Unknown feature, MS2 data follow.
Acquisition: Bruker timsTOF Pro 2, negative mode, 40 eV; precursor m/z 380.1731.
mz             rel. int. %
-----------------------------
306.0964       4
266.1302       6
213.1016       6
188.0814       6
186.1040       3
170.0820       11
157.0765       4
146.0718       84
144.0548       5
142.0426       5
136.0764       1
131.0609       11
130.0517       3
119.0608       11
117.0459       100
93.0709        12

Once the [M+HCOO]- adduct is accounted for, M = 380.1731 - 44.9982 = 335.1749 Da.
How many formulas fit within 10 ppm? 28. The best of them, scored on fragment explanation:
C19H21N5O +0.9 ppm, 100%
C16H22FN5O2 -2.6 ppm, 97%
C17H26N3O2P -4.1 ppm, 97%
C18H26ClN3O -4.6 ppm, 97%
C16H25N5OS -9.2 ppm, 97%
Note: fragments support C19H21N5O best. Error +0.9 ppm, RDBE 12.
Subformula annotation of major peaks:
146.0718 C8H8N3-, loss of C12H14N2O3
131.0609 C8H7N2-, loss of C12H15N3O3
119.0608 C7H7N2-, loss of C13H15N3O3
117.0459 C7H5N2-, loss of C13H17N3O3
93.0709 C7H9-, loss of C13H13N5O3
Which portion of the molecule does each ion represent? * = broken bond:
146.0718 *NCc1nc2ccccc2n1*
131.0609 *Cc1nc2ccccc2n1*
119.0608 *CCC1(CCC#C)N=N1
117.0459 *c1nc2ccccc2n1*
Assigned: 3-[3-(but-3-yn-1-yl)-3H-diazirin-3-yl]-N-[(1-cyclopropyl-1H-1,3-benzodiazol-2-yl)methyl]propanamide / C19H21N5O / C#CCCC1(CCC(=O)NCc2nc3ccccc3n2C2CC2)N=N1
